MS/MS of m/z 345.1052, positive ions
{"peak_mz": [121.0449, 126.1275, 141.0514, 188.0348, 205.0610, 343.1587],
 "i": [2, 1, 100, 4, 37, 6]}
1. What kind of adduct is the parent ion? [M+H]+
2. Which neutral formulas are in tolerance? C12H22ClFN2O4S (+1.9 ppm), C18H14F2N2O3 (+2.0 ppm), C15H21ClF4S (-2.7 ppm), C10H19ClF2N6OS (-5.3 ppm), C17H22Cl2O3 (+9.7 ppm); 94 CHNOPSFCl formulas within 10 ppm
3. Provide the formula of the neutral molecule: C18H14F2N2O3
4. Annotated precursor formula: C18H15F2N2O3+
5. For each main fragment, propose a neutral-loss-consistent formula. 205.0610 C10H9N2O3+; 188.0348 C10H6NO3+; 141.0514 C8H7F2+
6. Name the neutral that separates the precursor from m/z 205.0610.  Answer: C8H6F2
7. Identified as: N-[1-(2,4-difluorophenyl)ethyl]-2-methyl-1,3-dioxo-2,3-dihydro-1H-isoindole-5-carboxamide
8. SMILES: CC(NC(=O)c1ccc2c(c1)C(=O)N(C)C2=O)c1ccc(F)cc1F
9. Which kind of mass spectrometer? Bruker timsTOF Pro 2
10. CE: 20 eV
11. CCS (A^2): 183.5
